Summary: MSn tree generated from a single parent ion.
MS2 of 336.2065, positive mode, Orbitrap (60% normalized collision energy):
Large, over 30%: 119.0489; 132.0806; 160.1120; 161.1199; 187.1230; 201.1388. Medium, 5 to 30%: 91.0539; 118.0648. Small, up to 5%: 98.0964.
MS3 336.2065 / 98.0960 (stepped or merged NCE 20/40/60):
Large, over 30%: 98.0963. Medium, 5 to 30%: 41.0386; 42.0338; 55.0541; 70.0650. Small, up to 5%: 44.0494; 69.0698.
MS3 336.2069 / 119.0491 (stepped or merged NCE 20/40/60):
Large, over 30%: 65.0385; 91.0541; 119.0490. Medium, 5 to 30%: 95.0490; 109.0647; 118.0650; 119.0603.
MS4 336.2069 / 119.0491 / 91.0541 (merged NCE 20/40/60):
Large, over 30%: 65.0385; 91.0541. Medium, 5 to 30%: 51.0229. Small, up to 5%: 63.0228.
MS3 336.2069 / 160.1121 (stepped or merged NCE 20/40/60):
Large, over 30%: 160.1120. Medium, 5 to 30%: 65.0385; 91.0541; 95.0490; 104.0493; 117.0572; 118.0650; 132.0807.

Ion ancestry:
C21H26N3O+, minus C13H19N3 gives C8H7O+, minus CO gives C7H7+
C21H26N3O+, minus C10H12N2O gives C11H14N+
1. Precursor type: [M+H]+
2. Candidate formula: C21H25N3O
3. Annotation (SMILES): N(NC(=O)c1ccccc1C)=C(C)c1ccc(N2CCCCC2)cc1
4. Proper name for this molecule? 2-methyl-N'-{1-[4-(1-piperidinyl)phenyl]ethylidene}benzohydrazide
